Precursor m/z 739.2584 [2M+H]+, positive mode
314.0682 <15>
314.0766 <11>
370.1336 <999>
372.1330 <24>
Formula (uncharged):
C18H19N5O2S
Propose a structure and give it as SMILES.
Cc1nn(CC(C)C)c2sc(C(=O)Nc3ccc4[nH]c(=O)[nH]c4c3)cc12
MS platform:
Bruker timsTOF Pro 2
Energy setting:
40 eV
Collision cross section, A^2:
265.6
